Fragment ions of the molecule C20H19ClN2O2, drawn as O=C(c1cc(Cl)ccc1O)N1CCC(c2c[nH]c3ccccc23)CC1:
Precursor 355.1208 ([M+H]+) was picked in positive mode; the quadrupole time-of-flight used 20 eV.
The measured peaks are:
m/z 84.081: 10 "C5H10N+";
m/z 154.990: 18 "C7H4ClO2+";
m/z 201.139: 100 "C13H17N2+";
m/z 238.063: 4 "C12H13ClNO2+";
m/z 355.121: 89 "C20H20ClN2O2+"
CCS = 189.0
